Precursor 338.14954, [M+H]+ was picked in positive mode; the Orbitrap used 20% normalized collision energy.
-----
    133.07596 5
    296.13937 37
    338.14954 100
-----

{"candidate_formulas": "C19H19N3O3 (-1.1 ppm), C15H23F3NO2P (+1.2 ppm), C12H19N9OS (-3.2 ppm), C13H25Cl2N5O (-4.0 ppm), C12H24FN5OS2 (+4.8 ppm); 24 CHNOPSFCl formulas within 5 ppm", "formula": "C19H19N3O3", "smiles": "CC1Cc2cc3c(cc2C(c2ccc(N)cc2)=NN1C(C)=O)OCO3", "name": "Talampanel"}
